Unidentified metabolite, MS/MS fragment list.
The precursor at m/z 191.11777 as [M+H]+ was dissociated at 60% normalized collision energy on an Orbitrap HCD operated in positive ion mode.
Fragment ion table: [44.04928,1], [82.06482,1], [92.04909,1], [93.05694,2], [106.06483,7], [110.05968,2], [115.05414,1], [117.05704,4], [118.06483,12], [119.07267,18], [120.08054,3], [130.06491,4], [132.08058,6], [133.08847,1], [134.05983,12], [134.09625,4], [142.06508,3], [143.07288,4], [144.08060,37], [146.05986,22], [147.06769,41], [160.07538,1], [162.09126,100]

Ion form [M+H]+; neutral M computed as 191.11777 - 1.0073 = 190.1105.
Restricting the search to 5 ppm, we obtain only C11H14N2O (deviation -0.6 ppm, RDBE 6).
Can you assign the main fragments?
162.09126 C10H12NO+, loss of CH3N
147.06769 C9H9NO+, loss of C2H6N
146.05986 C9H8NO+, loss of C2H7N
144.08060 C10H10N+, loss of CH5NO
134.05983 C8H8NO+, loss of C3H7N
132.08058 C9H10N+, loss of C2H5NO
119.07267 C8H9N+, loss of C3H6NO
118.06483 C8H8N+, loss of C3H7NO
106.06483 C7H8N+, loss of C4H7NO
All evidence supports C11H14N2O with the connectivity c1cnc2c(c1)COC21CCNCC1.
